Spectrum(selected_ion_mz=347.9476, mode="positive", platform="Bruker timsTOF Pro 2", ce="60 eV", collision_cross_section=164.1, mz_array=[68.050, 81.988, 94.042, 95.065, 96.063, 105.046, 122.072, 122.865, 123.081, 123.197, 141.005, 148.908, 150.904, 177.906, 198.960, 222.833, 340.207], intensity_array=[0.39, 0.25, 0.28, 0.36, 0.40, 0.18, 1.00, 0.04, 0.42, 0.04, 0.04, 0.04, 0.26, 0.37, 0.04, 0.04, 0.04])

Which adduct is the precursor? [M+H]+. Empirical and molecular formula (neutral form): C10H10BrN3O2S2. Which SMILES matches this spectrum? O=S(=O)(c1sccc1Br)N1CCCc2n[nH]cc21.
